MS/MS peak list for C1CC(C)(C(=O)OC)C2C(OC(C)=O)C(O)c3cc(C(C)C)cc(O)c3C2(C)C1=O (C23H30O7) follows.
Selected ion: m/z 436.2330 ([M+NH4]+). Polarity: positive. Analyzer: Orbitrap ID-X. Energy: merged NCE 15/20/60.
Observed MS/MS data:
**MAJOR [>30%]** 211.1120 [C15H15O+], 239.1070 [C16H15O2+], 281.1540 [C19H21O2+], 341.1748 [C21H25O4+], 383.1855 [C23H27O5+], 401.1961 [C23H29O6+]
**MODERATE [5-30%]** 193.1013 [C15H13+], 196.0883 [C14H12O+], 238.0991 [C16H14O2+], 253.1588 [C18H21O+], 313.1803 [C20H25O3+], 323.1646 [C21H23O3+]
